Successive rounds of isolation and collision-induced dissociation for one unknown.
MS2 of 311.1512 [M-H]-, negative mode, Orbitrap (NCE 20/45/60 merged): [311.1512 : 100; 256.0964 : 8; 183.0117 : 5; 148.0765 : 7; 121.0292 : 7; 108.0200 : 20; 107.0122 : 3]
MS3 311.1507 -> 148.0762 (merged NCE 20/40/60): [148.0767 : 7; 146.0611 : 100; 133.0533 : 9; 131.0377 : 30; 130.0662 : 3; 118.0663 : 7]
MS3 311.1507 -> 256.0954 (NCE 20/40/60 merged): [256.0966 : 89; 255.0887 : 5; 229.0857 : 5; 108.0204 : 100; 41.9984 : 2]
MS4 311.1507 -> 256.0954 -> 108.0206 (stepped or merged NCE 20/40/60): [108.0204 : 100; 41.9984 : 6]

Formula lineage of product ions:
C17H19N4O2- -(C8H9N3O)-> C9H10NO-
C17H19N4O2- -(C4H7)-> C13H12N4O2- -(C9H10NO)-> C4H2N3O-
{"formula": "C17H20N4O2", "smiles": "N(C(=O)c1ccc(C(=O)N(C)C)cc1)c1cnn(CC2CC2)c1", "name": "N4-[1-(cyclopropylmethyl)-1H-pyrazol-4-yl]-N1,N1-dimethylbenzene-1,4-dicarboxamide"}
